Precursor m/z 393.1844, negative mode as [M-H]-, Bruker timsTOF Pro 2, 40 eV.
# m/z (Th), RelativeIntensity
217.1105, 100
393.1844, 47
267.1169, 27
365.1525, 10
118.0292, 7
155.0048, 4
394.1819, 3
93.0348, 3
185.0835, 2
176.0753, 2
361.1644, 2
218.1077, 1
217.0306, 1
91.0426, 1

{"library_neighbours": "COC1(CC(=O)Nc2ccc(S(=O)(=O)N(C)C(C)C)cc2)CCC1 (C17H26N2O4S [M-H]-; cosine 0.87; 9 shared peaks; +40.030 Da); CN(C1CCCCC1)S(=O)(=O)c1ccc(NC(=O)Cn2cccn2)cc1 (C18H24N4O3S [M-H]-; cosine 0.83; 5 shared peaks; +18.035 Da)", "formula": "C20H30N2O4S", "rdbe": "7", "groups": "amide; methoxy; sulfonamide; benzene ring", "smiles": "COC1(CC(=O)Nc2cccc(S(=O)(=O)N(C)C3CCCCC3)c2)CCC1"}
